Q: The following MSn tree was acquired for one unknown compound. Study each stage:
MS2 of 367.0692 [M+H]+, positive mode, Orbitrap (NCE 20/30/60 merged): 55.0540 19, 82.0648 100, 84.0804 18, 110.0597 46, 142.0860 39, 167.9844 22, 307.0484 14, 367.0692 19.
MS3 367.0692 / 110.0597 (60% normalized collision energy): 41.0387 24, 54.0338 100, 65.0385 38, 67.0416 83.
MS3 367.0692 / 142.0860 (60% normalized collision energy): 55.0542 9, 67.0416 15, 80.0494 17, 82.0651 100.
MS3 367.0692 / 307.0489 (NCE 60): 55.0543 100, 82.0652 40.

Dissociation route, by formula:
C16H16ClN2O6+, minus C10H8ClNO5 gives C6H8NO+
C16H16ClN2O6+, minus C9H4ClNO4 gives C7H12NO2+
C16H16ClN2O6+, minus C2H4O2 gives C14H12ClN2O4+
Q: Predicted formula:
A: C16H15ClN2O6
Q: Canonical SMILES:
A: COC(=O)C1CCN2C(=O)N(c3cc4c(cc3Cl)OCO4)C(=O)C2C1
